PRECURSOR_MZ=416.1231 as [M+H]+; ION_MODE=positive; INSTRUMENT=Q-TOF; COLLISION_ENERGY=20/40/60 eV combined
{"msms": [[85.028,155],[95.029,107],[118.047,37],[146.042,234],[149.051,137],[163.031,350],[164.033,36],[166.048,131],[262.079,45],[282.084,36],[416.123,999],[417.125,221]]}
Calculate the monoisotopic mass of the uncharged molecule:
415.1155
What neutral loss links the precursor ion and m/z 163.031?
C10H14F3NO3
Suggest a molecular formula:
C18H17F4N3O4
What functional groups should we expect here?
amide; alcohol; benzene ring; pyrrolidine; trifluoromethyl; aryl fluoride
Canonical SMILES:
O=C(N1CCC(c2nc(-c3cccc(F)c3)no2)(C(F)(F)F)C1)C1(CO)COC1
